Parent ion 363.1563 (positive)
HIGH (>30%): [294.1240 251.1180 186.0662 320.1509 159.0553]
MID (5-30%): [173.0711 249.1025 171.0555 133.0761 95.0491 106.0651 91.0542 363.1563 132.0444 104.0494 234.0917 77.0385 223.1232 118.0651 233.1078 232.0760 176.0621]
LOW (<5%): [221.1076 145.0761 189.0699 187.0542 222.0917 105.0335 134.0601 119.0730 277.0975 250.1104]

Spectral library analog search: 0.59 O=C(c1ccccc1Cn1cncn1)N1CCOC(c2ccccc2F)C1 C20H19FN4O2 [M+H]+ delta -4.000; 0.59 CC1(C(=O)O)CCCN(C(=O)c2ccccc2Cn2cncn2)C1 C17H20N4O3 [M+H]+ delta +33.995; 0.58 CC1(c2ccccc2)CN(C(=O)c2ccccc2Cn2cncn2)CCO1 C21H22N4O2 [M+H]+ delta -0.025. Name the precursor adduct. [M+H]+. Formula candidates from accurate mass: C19H18N6O2 (-0.3 ppm), C11H20ClFN10O (-1.1 ppm), C17H31O2PS2 (-3.5 ppm), C13H28FO8P (-4.3 ppm), C17H23N4O3P (-4.8 ppm); 45 CHNOPSFCl formulas within 5 ppm. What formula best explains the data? C19H18N6O2. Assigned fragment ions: 294.1240 C17H16N3O2+; 251.1180 C16H15N2O+; 186.0662 C10H8N3O+. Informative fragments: 91.0542 = benzyl/tropylium. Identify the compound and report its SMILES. NC(=O)N1CCc2cc(NC(=O)c3ccccc3Cn3cncn3)ccc21. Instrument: Orbitrap ID-X, MSn scans merged into one pseudo-MS2. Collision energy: merged NCE 15/20/40/60.
